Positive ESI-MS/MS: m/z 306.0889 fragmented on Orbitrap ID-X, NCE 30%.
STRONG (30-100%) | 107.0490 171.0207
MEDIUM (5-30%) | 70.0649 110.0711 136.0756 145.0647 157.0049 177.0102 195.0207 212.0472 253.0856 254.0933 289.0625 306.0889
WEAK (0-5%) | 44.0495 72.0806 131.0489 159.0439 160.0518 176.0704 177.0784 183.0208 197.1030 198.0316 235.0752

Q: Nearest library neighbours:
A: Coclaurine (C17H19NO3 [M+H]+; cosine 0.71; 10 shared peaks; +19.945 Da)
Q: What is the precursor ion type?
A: [M+H]+
Q: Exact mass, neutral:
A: 305.0819
Q: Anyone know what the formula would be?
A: C16H16ClNO3
Q: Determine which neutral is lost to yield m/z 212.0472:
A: C6H6O
Q: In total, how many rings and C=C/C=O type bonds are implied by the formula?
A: 9
Q: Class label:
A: Benzazepines
Q: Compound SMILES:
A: Oc1ccc(C2CNCCc3c2cc(O)c(O)c3Cl)cc1
Q: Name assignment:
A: fenoldopam
